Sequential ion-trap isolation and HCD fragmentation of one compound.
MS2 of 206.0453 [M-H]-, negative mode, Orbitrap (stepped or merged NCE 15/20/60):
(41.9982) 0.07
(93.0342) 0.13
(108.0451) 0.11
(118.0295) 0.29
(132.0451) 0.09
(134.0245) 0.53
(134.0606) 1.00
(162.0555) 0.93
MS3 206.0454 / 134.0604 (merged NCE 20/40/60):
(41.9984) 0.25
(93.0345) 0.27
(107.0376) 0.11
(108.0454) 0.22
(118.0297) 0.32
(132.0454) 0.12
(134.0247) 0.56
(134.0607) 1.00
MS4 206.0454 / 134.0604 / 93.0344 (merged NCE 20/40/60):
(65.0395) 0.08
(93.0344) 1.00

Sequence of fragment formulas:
C10H8NO4-, minus C2O3 gives C8H8NO-, minus C2H3N gives C6H5O-
FORMULA	C10H9NO4
SMILES	OC(=O)C(C)n1c(=O)oc2ccccc21
